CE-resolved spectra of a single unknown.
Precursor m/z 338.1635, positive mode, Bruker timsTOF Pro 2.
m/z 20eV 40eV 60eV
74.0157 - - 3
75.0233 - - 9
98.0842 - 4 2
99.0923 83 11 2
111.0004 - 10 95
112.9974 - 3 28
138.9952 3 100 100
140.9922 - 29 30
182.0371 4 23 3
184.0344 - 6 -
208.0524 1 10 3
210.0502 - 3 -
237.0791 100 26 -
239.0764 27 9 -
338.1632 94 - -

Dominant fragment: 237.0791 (C12H14ClN2O+) at low energy, 138.9952 (C7H4ClO+) at high energy.
adduct: [M+H]+
fragments: 237.0791 C12H14ClN2O+; 182.0371 C9H9ClNO+; 138.9952 C7H4ClO+; 111.0004 C6H4Cl+; 99.0923 C5H11N2+
formula: C17H24ClN3O2
smiles: C(C)C(C)NC(=O)CN1CCN(C(=O)c2cccc(Cl)c2)CC1
name: N-(butan-2-yl)-2-[4-(3-chlorobenzoyl)piperazin-1-yl]acetamide
